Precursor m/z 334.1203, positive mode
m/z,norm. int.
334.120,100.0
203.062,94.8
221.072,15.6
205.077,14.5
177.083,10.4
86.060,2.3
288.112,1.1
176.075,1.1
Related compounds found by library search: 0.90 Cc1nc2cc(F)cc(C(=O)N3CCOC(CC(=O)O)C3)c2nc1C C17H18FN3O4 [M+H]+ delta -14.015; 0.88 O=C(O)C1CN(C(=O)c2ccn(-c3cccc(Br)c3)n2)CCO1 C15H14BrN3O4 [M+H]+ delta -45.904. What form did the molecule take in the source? [M+H]+. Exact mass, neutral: 333.1125. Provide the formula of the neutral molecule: C16H16FN3O4. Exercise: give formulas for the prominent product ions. 205.077 C11H10FN2O+; 203.062 C11H8FN2O+; 177.083 C10H10FN2+. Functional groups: carboxylic acid; amide; benzene ring; morpholine; aryl fluoride. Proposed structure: Cc1nc2cc(F)cc(C(=O)N3CCOC(C(=O)O)C3)c2nc1C. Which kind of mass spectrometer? Bruker timsTOF Pro 2. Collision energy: 20 eV. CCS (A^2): 169.5.
